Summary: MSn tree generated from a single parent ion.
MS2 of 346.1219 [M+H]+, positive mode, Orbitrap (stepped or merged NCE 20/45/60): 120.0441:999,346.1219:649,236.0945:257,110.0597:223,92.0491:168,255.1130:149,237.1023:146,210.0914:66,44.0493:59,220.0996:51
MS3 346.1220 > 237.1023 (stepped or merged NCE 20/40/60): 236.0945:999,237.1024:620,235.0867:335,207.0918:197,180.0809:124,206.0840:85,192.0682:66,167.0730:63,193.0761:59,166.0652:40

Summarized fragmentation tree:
C17H20N3O3S+ -(C2H7NO2S)-> C15H13N2O+
{"formula": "C17H19N3O3S", "smiles": "Cc1ccc(C(=O)N2CCc3ccc(S(=O)(=O)N(C)C)cc32)cn1", "name": "N,N-dimethyl-1-(6-methylpyridine-3-carbonyl)-2,3-dihydro-1H-indole-6-sulfonamide"}
